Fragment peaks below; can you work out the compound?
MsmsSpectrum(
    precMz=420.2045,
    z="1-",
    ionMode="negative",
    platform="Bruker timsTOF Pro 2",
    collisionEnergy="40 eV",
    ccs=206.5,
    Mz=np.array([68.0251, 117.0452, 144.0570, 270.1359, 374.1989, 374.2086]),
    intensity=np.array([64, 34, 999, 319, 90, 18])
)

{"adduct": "[M+HCOO]-", "formula": "C22H25N5O", "smiles": "O=C(NCC1CCN(CCc2ccccc2)C1)c1cccc(-n2cncn2)c1"}
